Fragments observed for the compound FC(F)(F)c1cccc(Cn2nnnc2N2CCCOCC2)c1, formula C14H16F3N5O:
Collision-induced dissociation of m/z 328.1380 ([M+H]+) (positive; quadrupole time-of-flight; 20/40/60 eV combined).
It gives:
strong (>30%): 328.1385 [C14H17F3N5O+] 159.0422 [C8H6F3+]
medium (5-30%): 300.1091 [C12H13F3N5O+] 127.0869 109.0451 [C7H6F+]
weak (<5%): 285.1217
